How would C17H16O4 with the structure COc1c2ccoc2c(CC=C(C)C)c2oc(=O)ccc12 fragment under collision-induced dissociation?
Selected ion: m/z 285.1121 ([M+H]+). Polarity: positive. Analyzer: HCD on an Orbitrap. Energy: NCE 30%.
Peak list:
MZ	Height	ion
201.0547	0.05	C12H9O3+
229.0499	1.00	C13H9O4+
243.0656	0.03
253.0498	0.02
